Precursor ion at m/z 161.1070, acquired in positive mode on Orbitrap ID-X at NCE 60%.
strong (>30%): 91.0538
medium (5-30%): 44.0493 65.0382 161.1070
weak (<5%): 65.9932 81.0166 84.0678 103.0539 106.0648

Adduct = [M+H]+
Formula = C10H12N2
Diagnostic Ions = 91.0538 = benzyl/tropylium
Smiles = c1ccc(CC2=NCCN2)cc1
